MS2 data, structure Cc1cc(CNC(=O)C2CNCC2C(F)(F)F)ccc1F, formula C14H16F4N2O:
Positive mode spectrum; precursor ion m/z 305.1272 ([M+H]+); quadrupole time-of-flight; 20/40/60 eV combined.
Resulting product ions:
mz[77.039]=5
mz[103.055]=7
mz[123.061]=100
mz[138.053]=5 [C5H7F3N+]
mz[166.048]=6 [C6H7F3NO+]
mz[305.128]=28 [C14H17F4N2O+]
Collision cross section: 172.0
